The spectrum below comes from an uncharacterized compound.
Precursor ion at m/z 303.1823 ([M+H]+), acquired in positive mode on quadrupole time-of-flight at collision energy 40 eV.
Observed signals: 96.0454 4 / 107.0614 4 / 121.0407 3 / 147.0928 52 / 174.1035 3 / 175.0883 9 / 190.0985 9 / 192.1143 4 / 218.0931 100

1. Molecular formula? C16H22N4O2
2. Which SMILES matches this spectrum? CN(CC1CC1)C(=O)NC1CCCN(c2cccnc2)C1=O
